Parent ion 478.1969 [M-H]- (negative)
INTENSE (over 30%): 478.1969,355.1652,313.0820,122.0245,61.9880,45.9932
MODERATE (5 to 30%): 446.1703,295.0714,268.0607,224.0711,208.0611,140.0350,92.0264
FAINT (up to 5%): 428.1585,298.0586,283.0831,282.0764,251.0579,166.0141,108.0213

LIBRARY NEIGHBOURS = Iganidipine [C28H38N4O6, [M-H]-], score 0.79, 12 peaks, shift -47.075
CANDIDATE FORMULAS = C21H33Cl2F2N5O (+2.4 ppm), C22H25N9O4 (+2.6 ppm), C26H29N3O6 (-3.0 ppm), C19H35ClN5O5P (-4.7 ppm); 112 CHNOPSFCl formulas within 5 ppm
FORMULA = C26H29N3O6
PRECURSOR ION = C26H28N3O6-
FRAGMENTS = 355.1652 C20H23N2O4-, 313.0820 C16H13N2O5-, 122.0245 C6H4NO2-
CLASS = Pyridines and derivatives / Hydropyridines
SMILES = COC(=O)C1=C(C)NC(C)=C(C(=O)OCCN(C)Cc2ccccc2)C1c1cccc([N+](=O)[O-])c1
NAME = Nicardipine
INSTRUMENT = Orbitrap ID-X
COLLISION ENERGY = NCE 20
